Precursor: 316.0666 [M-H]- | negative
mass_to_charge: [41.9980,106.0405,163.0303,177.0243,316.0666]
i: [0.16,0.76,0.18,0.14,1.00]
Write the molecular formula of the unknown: C14H12FN5OS. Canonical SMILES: Cc1cc(N)nc(SCc2nnc(-c3ccc(F)cc3)o2)n1. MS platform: Orbitrap ID-X. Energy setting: NCE 20.
